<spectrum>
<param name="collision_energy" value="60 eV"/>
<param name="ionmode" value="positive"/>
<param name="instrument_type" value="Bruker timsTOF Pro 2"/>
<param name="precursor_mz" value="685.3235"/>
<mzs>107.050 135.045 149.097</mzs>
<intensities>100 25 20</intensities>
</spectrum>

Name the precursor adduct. [2M+H]+. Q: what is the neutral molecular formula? C19H22N2O4. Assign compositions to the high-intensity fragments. 149.097 C10H13O+, 135.045 C8H7O2+, 107.050 C7H7O+. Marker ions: 135.045 = methylenedioxybenzyl or methoxybenzoyl, 107.050 = hydroxybenzyl. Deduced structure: CC(C)Oc1ccc(CNC(=O)NCc2ccc3c(c2)OCO3)cc1.
